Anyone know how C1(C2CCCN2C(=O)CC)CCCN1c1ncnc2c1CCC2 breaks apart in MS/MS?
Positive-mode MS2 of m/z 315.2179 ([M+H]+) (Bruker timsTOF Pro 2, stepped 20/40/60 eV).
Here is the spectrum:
79.0542 <7> C6H7+
119.0607 <5> C7H7N2+
121.0763 <5> C7H9N2+
124.1125 <13> C8H14N+
136.0873 <10> C7H10N3+
148.0875 <51> C8H10N3+
161.0952 <5> C11H13O+
315.2189 <100> C18H27N4O+
